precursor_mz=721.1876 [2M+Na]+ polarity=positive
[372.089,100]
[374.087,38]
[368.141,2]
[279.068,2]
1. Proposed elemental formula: C17H17ClFN3O2
2. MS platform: Bruker timsTOF Pro 2
3. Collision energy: 20/40/60 eV combined
4. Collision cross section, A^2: 242.4
